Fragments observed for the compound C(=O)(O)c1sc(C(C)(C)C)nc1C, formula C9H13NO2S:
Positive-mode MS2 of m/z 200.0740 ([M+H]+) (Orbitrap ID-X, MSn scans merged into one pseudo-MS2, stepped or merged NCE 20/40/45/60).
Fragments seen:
44.9793	347
54.0338	65
57.0697	50	C4H9+
68.0494	45
70.9949	60
73.0105	289
100.0215	334	C4H6NS+
112.0215	24
126.0371	485	C6H8NS+
140.0528	320	C7H10NS+
144.0112	325	C5H6NO2S+
170.0270	999	C7H8NO2S+
184.0426	488	C8H10NO2S+
185.0505	272	C8H11NO2S+
200.0738	689	C9H14NO2S+
